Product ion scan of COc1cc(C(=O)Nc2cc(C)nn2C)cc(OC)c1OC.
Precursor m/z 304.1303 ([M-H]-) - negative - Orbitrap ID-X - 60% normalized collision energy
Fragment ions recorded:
49.0078:166
65.0390:80
81.0339:257
93.0339:79
109.0288:299
120.0083:254
122.0001:116
135.0318:353
137.0236:766
155.0340:90
175.0741:192
186.0661:147
202.0611:213
219.0638:112
230.0560:448
231.0638:88
242.0560:84
256.0717:176 (C13H10N3O3-)
259.0586:999
274.0821:764 (C13H12N3O4-)
